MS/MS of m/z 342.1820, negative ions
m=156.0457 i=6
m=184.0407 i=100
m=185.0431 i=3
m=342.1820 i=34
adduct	[M-H]-
formula	C19H25N3O3
smiles	COC1CC(CN(C)C(=O)Cc2cc3ccccc3[nH]c2=O)N(C)C1
instrument	Bruker timsTOF Pro 2
collision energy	20/40/60 eV combined
ccs	180.0
